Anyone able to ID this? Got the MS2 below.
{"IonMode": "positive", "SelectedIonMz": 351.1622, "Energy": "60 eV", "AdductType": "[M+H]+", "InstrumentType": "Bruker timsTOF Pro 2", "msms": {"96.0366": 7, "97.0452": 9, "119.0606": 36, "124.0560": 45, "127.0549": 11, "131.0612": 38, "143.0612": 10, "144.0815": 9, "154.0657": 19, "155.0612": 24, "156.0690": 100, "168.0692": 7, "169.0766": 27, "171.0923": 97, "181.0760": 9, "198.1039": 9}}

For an [M+H]+ ion, the uncharged species has mass 351.1622 - 1.0073 = 350.1549 Da.
Of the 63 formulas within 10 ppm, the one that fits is C20H19FN4O (+1.8 ppm, RDBE 13).
Observed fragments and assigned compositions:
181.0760 C12H9N2+, loss of C8H11FN2O
169.0766 C8H10FN2O+, loss of C12H10N2
154.0657 C11H8N+, loss of C9H12FN3O
124.0560 C7H7FN+, loss of C13H13N3O
119.0606 C7H7N2+, loss of C13H13FN2O
97.0452 C6H6F+, loss of C14H14N4O
96.0366 C6H5F+, loss of C14H15N4O
Structure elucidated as CN(C(=O)N1CC=C(c2c[nH]c3ncccc23)CC1)c1ccc(F)cc1; its formula is C20H19FN4O.
